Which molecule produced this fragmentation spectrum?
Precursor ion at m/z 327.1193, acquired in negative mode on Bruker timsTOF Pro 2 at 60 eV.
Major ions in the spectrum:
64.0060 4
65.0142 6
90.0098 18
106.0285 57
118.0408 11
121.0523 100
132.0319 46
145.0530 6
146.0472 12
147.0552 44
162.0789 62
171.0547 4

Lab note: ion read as [M-H]-, so M = 327.1193 + 1.0073 = 328.1266 Da.
Formula: C13H15F3N6O, +1.9 ppm, RDBE 8 (one of 59 candidates at 10 ppm).
Fragments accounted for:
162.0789 C7H8N5-, loss of C6H6F3NO
146.0472 C6H4N5-, loss of C7H10F3NO
118.0408 C6H4N3-, loss of C7H10F3N3O
Likely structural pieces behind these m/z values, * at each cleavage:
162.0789 *Nc1nc(C)nc2c1cnn2C
Our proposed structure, Cc1nc(NC2CC(=O)N(CC(F)(F)F)C2)c2cnn(C)c2n1, matches the formula C13H15F3N6O.
